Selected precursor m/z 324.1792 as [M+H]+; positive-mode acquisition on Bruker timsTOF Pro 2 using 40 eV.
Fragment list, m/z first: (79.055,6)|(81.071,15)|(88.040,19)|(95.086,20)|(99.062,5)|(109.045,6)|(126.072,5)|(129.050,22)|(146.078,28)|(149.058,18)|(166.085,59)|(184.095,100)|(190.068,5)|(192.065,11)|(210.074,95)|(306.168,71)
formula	C15H24F3NO3
smiles	C(C(=O)N1CCCC(O)(C(F)(F)F)CC1)C1CCCCC1O
